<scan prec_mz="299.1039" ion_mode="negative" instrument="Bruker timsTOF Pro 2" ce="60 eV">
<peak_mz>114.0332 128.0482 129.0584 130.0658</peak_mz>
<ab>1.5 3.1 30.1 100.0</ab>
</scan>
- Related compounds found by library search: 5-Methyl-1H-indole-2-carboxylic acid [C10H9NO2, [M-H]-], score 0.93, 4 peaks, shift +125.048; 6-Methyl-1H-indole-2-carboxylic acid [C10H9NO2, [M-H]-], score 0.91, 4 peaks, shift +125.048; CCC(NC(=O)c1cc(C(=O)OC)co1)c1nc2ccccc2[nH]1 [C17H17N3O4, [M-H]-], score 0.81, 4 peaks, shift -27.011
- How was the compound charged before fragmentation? [M-H]-
- Write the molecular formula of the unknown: C16H16N2O4
- Which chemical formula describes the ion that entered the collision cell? C16H15N2O4-
- Assign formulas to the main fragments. 130.0658 C9H8N-, 129.0584 C9H7N-
- SMILES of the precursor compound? Cc1ccc(-c2ocnc2C(=O)N2CCC(C(=O)O)C2)cc1
